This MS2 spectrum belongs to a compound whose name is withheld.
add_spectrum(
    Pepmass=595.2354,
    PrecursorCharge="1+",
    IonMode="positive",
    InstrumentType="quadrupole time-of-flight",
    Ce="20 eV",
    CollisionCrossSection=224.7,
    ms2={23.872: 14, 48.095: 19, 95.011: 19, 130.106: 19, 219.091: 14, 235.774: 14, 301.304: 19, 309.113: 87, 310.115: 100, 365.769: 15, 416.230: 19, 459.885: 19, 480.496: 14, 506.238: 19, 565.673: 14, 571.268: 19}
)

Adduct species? [2M+Na]+
So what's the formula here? C15H15FN4O
Tentative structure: O=C(Nc1ccn(-c2ncccc2F)n1)C1CC12CCC2
